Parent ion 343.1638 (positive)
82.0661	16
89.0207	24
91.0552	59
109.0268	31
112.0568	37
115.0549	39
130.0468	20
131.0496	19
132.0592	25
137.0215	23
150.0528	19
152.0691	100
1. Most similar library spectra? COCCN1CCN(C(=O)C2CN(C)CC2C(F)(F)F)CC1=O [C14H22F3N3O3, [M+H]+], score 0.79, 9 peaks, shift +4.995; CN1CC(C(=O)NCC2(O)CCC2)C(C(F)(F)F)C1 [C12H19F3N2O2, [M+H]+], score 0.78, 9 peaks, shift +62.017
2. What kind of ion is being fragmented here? [M+H]+
3. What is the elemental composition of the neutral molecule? C17H21F3N2O2
4. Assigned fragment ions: 152.0691 C6H9F3N+, 137.0215 C5H4F3O+, 130.0468 C6H6F2N+, 109.0268 C4H4F3+, 89.0207 C4H3F2+
5. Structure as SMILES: COc1cccc(C2(NC(=O)C3CN(C)CC3C(F)(F)F)CC2)c1
6. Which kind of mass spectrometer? Bruker timsTOF Pro 2
7. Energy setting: 60 eV
8. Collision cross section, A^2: 173.5
